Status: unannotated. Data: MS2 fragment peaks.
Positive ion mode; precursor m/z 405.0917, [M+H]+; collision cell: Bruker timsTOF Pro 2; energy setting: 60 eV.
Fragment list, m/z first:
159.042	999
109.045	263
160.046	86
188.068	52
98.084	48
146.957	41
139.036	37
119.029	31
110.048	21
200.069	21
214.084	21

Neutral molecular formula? C17H19F3N2O2S2
Structure, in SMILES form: O=S(=O)(c1cccs1)N1CCCN(Cc2ccc(C(F)(F)F)cc2)CC1
